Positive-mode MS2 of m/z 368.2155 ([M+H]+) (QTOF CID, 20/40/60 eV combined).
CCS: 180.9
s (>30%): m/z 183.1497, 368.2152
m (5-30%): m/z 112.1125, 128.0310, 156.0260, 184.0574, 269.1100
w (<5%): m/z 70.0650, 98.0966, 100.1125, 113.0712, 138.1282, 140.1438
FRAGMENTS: 269.1100 C13H15F2N2O2+, 184.0574 C9H8F2NO+, 183.1497 C10H19N2O+, 156.0260 C7H4F2NO+, 112.1125 C7H14N+
FORMULA: C19H27F2N3O2
RDBE: 7
GROUPS: amide, tertiary amine, benzene ring, piperidine, aryl fluoride
SMILES: CCN(C(=O)C(=O)NCCCN1CCC(C)CC1)c1ccc(F)c(F)c1
